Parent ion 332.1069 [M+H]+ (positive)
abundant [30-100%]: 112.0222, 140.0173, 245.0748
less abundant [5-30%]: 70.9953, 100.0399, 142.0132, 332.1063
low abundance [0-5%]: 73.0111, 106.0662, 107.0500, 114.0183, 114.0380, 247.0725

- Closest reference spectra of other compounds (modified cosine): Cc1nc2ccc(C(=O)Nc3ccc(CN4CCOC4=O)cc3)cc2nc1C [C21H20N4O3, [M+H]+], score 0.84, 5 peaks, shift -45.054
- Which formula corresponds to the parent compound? C16H17N3O3S
- Main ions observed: 245.0748 C13H13N2OS+, 140.0173 C6H6NOS+, 114.0380 C5H8NS+, 112.0222 C5H6NS+, 106.0662 C7H8N+, 100.0399 C4H6NO2+
- Inferred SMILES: Cc1nc(C)c(C(=O)Nc2ccc(CN3CCOC3=O)cc2)s1
- Common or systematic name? 2,4-dimethyl-N-{4-[(2-oxo-1,3-oxazolidin-3-yl)methyl]phenyl}-1,3-thiazole-5-carboxamide
- Which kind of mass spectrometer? Bruker timsTOF Pro 2
- Collision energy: 20/40/60 eV combined
- Collision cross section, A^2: 170.9
